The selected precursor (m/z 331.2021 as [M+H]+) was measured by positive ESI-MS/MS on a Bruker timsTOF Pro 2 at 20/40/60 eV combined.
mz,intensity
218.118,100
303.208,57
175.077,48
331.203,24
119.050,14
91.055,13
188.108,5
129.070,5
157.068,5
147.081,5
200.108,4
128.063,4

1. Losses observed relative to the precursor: CO (carbon monoxide) to 303.208
2. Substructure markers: 91.055 = benzyl/tropylium
3. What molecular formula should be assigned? C19H26N2O3
4. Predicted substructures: amide, lactam, benzene ring, piperazine
5. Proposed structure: CC(C)CC1C(=O)NCCN1C(=O)c1cccc(C2CCOC2)c1
